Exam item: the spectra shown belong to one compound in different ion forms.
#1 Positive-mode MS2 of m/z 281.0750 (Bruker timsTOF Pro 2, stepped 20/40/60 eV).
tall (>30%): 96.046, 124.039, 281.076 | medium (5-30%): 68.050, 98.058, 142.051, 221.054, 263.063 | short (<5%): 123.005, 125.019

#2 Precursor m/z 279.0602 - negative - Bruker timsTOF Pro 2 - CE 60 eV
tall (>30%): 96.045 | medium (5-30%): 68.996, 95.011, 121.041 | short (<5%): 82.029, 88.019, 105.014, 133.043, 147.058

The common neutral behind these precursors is 280.0677 from 281.0750 as [M+H]+; 280.0675 from 279.0602 as [M-H]-.
1. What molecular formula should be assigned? C10H11F3N2O4
2. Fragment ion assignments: from the [M-H]- precursor, 121.041 C6H5N2O-; 96.045 C5H6NO-; 68.996 CF3-
3. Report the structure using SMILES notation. Cc1nc(C)c(C(=O)NC(CC(=O)O)C(F)(F)F)o1
